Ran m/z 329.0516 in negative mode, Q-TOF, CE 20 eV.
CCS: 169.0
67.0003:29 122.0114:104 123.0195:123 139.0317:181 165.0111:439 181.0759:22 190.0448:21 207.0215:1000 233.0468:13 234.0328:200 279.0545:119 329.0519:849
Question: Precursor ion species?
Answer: [M-H]-
Question: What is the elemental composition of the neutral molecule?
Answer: C14H13ClF2N2O3
Question: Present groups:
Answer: amide; benzene ring; aryl chloride
Question: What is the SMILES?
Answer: Cc1cccc(CC(=O)Nc2c(OC(F)F)noc2C)c1Cl
